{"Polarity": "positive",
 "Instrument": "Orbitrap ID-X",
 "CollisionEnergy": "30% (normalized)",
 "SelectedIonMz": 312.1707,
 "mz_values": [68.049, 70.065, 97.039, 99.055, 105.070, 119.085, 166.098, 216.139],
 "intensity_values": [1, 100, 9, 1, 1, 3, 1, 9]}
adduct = [M+H]+
candidate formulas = C18H21N3O2 (+0.1 ppm), C10H25N5O4S (+2.2 ppm), C12H27Cl2N5 (-3.0 ppm), C13H21F4N3O (+4.3 ppm); 12 CHNOPSFCl formulas within 5 ppm
formula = C18H21N3O2
fragments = 216.139 C14H18NO+, 119.085 C9H11+, 97.039 C4H5N2O+, 70.065 C4H8N+
diagnostic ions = 70.065 = pyrrolinium (proline/pyrrolidine immonium)
groups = amide, benzene ring, pyrrolidine, pyrimidine
smiles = C1CC(Oc2ncccn2)CN1C(=O)CCc1cccc(C)c1
